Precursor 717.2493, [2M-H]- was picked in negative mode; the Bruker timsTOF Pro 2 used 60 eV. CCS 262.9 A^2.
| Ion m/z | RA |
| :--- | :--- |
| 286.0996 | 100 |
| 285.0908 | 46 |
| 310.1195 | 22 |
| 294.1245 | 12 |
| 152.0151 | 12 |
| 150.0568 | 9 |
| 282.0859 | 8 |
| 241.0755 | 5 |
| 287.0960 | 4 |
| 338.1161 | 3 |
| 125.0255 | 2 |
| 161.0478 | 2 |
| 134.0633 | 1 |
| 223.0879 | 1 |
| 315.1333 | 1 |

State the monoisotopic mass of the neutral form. 359.1281
Candidate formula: C18H18FN3O4
In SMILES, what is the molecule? c1(OC(C)C(=O)O)ccc(NC(=O)C2CCc3ncncc3C2)cc1F
